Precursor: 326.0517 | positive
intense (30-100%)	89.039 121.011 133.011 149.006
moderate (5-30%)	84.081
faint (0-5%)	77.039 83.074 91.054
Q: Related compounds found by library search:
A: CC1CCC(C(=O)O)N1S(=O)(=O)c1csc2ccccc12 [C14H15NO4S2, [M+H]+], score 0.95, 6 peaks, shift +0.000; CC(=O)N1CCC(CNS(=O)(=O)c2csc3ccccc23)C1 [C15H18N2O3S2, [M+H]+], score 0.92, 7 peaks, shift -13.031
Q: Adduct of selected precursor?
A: [M+H]+
Q: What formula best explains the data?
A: C14H15NO4S2
Q: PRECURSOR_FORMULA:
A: C14H16NO4S2+
Q: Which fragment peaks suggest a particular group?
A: 84.081 = tetrahydropyridinium (piperidine type)
Q: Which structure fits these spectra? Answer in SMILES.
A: N1(S(=O)(=O)c2csc3ccccc23)CCCCC1C(=O)O
Q: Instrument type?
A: Bruker timsTOF Pro 2
Q: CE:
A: 60 eV
Q: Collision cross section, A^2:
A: 175.4
